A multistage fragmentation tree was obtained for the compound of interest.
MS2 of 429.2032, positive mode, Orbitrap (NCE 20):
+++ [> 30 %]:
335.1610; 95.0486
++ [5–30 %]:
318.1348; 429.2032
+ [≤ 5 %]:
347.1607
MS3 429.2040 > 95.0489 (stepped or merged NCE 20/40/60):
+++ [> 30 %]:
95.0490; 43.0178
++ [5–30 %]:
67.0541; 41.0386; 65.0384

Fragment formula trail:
C24H25N6O2+ -(C18H18N6O)-> C6H7O+
Q: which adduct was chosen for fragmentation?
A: [M+H]+
Q: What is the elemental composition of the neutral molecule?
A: C24H24N6O2
Q: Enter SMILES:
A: Cc1ccc(CNC(=O)CCc2nnc3c4cc(-c5ccc(C)c(C)c5)nn4ccn23)o1
